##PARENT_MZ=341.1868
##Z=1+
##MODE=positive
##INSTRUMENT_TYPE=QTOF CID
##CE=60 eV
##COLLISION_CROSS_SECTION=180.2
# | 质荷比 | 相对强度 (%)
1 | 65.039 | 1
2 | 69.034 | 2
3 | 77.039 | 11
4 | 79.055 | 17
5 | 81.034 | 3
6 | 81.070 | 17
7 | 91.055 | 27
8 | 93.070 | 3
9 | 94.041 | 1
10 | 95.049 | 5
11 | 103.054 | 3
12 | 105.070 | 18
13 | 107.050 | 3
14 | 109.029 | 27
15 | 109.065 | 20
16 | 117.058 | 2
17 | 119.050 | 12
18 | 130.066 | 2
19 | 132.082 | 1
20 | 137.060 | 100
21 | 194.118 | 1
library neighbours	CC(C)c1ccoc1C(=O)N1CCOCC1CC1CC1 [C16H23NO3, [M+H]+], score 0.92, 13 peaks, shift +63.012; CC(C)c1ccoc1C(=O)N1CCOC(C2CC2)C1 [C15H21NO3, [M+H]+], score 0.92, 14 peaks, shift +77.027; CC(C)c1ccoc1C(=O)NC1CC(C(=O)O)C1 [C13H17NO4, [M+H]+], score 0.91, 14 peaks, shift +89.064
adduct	[M+H]+
formula	C20H24N2O3
fragments	137.060 C8H9O2+; 119.050 C8H7O+; 109.065 C7H9O+; 105.070 C8H9+; 91.055 C7H7+; 81.070 C6H9+; 79.055 C6H7+; 77.039 C6H5+
diagnostic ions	91.055 = benzyl/tropylium, 77.039 = phenyl
smiles	CC(C)c1ccoc1C(=O)N1CCCNC(=O)C1Cc1ccccc1
name	3-benzyl-4-[3-(propan-2-yl)furan-2-carbonyl]-1,4-diazepan-2-one
